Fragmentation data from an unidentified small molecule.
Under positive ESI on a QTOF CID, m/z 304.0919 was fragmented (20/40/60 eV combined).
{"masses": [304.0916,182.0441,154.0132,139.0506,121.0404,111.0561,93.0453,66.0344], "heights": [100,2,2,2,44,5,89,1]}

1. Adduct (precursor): [M+H]+
2. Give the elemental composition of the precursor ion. C15H15FN3OS+
3. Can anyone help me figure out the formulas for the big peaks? 121.0404 C6H5N2O+
4. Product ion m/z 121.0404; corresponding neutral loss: C9H10FNS
5. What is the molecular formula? C15H14FN3OS
6. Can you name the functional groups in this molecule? amide, thioether, benzene ring, aryl fluoride
7. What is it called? 7-fluoro-5-(5-methylpyrazine-2-carbonyl)-2,3,4,5-tetrahydro-1,5-benzothiazepine
8. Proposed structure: C1CSc2ccc(F)cc2N(C(=O)c2cnc(C)cn2)C1
